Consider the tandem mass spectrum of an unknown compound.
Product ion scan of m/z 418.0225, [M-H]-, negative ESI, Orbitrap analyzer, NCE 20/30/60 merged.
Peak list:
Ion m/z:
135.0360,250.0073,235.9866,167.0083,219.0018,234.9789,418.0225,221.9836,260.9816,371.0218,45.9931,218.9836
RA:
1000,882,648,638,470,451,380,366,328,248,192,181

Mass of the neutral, [M-H]- basis: 418.0225 + 1.0073 = 419.0298 Da
Elemental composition C14H9F4N5O4S (-3.2 ppm, RDBE 11), picked from 136 formulas within 5 ppm.
Key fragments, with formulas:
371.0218 C14H7F4N4O2S-, loss of HNO2
167.0083 C7H4FN2S-, loss of C7H4F3N3O4
45.9931 NO2-, loss of C14H8F4N4O2S
Fragment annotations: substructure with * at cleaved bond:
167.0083 *NC(=S)Nc1ccc(F)cc1
Confirmed: O=[N+]([O-])c1cc(C(F)(F)F)cc([N+](=O)[O-])c1NNC(=S)Nc1ccc(F)cc1 (C14H9F4N5O4S).
